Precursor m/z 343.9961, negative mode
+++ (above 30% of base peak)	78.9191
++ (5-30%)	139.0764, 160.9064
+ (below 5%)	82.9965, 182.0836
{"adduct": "[M-H]-", "neutral_mass": "345.0034", "formula": "C13H16BrNO3S", "fragments": "160.9064 C4H2BrS-, 139.0764 C8H11O2-, 78.9191 Br-", "rdbe": "6", "smiles": "CC1CCC(NC(=O)c2sccc2Br)(C(=O)O)CC1", "instrument": "Bruker timsTOF Pro 2", "collision_energy": "40 eV", "ccs": "169.7"}
